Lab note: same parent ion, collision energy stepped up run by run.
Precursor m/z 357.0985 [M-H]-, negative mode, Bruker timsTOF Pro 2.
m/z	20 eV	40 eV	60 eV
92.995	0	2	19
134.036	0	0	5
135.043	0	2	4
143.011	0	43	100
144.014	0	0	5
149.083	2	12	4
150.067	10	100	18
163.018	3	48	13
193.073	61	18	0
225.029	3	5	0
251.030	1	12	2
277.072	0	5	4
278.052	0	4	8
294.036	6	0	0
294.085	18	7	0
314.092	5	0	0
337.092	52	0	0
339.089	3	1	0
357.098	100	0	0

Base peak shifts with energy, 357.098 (C15H13F4N4O2-) first, then 143.011 (C7H2F3-) at the top of the ramp.
Q: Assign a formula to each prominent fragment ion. 337.092 C15H12F3N4O2-; 294.085 C14H11F3N3O-; 193.073 C8H9N4O2-; 163.018 C7H3F4-; 150.067 C7H8N3O-; 149.083 C7H9N4-; 143.011 C7H2F3-
Anyone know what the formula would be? C15H14F4N4O2
Top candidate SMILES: c1c(C(F)(F)F)ccc(F)c1C(=O)Nc1c(C(C)C)n[nH]c1C(N)=O
